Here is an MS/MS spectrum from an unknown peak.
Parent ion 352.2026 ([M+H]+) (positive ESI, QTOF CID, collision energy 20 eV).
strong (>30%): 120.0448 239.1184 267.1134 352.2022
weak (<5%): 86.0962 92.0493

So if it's [M+H]+, the molecule itself is 352.2026 - 1.0073 = 351.1953 Da.
Formula: C21H25N3O2, +1.8 ppm, RDBE 11 (one of 33 candidates at 10 ppm).
Going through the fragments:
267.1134 C16H15N2O2+, loss of piperidine (C5H11N)
239.1184 C15H15N2O+, loss of C6H11NO
120.0448 C7H6NO+, loss of C14H20N2O
Our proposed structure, C(=O)(c1ccc(C)nc1)N(CC(=O)N1CCCCC1)c1ccc(C)cc1, matches the formula C21H25N3O2.
